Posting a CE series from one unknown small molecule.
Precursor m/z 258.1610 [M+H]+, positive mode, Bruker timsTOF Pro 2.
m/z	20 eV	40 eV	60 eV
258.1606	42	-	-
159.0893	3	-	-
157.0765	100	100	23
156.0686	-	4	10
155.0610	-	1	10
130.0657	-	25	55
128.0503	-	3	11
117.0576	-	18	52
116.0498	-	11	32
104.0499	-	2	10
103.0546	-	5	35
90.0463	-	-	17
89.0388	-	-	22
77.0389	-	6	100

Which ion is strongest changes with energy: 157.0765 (C10H9N2+) at the low end, 77.0389 (C6H5+) at the high end.
Fragments	157.0765 C10H9N2+, 156.0686 C10H8N2+, 155.0610 C10H7N2+, 128.0503 C9H6N+, 77.0389 C6H5+
Formula	C15H19N3O
Smiles	COC1CCN(Cc2ccn(-c3ccccc3)n2)C1
